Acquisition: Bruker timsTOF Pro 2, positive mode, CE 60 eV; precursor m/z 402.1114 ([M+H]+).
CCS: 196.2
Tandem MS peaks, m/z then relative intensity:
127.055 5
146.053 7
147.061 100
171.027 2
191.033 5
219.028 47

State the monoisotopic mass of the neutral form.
401.1032
Can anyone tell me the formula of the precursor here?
C20H21FN3OS2+
Propose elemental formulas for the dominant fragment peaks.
219.028 C12H8FOS+, 191.033 C11H8FS+
What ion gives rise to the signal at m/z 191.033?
C11H8FS+
Which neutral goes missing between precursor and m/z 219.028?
C8H13N3S
MolecularFormula:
C20H20FN3OS2
Rings/DBs:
12
Groups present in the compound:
amide, aniline nitrogen, benzene ring, piperazine, thiophene, thiazole, aryl fluoride
SMILES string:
Cc1csc(N2CCN(C(=O)c3cc(C)c(-c4ccc(F)cc4)s3)CC2)n1
State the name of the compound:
1-[5-(4-fluorophenyl)-4-methylthiophene-2-carbonyl]-4-(4-methyl-1,3-thiazol-2-yl)piperazine
